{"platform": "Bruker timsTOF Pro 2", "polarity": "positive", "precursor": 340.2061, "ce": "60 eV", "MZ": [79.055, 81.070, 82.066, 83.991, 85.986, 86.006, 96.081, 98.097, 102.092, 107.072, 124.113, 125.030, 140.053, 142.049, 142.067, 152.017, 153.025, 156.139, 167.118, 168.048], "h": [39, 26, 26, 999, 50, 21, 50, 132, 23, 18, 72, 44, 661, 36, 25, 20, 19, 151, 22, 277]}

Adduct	[M+H]+
Neutral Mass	339.1980
Precursor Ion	C17H30N3O2S+
Fragments	168.048 C8H10NOS+, 140.053 C7H10NS+, 83.991 C3H2NS+
Formula	C17H29N3O2S
Rdbe	5
Groups	amide, methoxy, tertiary amine, piperidine, thiazole
Smiles	COCCN1CCC(CNC(=O)c2cnc(C(C)(C)C)s2)CC1
